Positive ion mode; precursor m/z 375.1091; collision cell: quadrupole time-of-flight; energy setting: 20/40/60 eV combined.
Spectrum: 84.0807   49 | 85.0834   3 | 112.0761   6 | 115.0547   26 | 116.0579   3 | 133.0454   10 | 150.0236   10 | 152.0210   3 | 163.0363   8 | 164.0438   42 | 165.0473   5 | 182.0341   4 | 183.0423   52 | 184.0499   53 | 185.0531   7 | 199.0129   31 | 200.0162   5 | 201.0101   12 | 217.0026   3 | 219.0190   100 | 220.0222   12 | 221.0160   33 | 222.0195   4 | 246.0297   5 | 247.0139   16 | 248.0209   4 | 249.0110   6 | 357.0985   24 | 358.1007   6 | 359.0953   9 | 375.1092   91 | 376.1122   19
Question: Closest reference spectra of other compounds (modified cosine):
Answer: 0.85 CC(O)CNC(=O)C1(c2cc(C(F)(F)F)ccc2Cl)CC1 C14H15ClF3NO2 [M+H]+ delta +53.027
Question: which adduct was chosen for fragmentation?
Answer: [M+H]+
Question: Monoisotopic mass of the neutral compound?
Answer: 374.1009
Question: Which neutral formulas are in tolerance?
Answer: C17H18ClF3N2O2 (+2.5 ppm), C19H17F2N2O2P (+6.0 ppm), C20H14F4N2O (-6.4 ppm), C14H22ClF3N2O2S (-6.5 ppm); 140 CHNOPSFCl formulas within 10 ppm
Question: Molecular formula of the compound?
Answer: C17H18ClF3N2O2
Question: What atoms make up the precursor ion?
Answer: C17H19ClF3N2O2+
Question: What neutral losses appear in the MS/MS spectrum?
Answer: H2O (water) to 357.0985
Question: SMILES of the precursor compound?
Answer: O=C1NCCCCC1NC(=O)C1(c2cc(C(F)(F)F)ccc2Cl)CC1
